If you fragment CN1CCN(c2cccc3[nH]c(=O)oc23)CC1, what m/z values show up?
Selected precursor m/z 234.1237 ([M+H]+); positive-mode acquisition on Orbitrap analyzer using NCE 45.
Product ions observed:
{"peaks": [[234.1243, 0.24, "C12H16N3O2+"], [232.1086, 0.07], [189.0663, 0.06, "C10H9N2O2+"], [177.0662, 0.79, "C9H9N2O2+"], [149.0711, 0.06, "C8H9N2O+"], [134.0601, 0.07], [134.0237, 0.25, "C7H4NO2+"], [106.0288, 0.04, "C6H4NO+"], [72.0807, 0.04, "C4H10N+"], [70.0651, 0.13, "C4H8N+"], [58.0652, 1.00, "C3H8N+"], [42.0339, 0.04, "C2H4N+"]]}
